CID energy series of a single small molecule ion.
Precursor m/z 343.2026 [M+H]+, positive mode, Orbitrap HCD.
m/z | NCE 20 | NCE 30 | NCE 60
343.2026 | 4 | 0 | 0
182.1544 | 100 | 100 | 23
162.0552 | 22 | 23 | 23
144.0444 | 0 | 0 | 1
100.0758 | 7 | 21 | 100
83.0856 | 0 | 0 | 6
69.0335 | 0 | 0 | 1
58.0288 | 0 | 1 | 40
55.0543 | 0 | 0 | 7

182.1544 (C11H20NO+) dominates at low energy and 100.0758 (C5H10NO+) at high energy.
- Interpreted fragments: 182.1544 C11H20NO+; 162.0552 C9H8NO2+; 100.0758 C5H10NO+; 58.0288 C2H4NO+
- Formula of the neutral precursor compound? C20H26N2O3
- To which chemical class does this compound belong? Quinolines and derivatives / Quinolones and derivatives
- Top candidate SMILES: CN(C(=O)CCCOc1ccc2[nH]c(=O)ccc2c1)C1CCCCC1
- Give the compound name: cilostamide
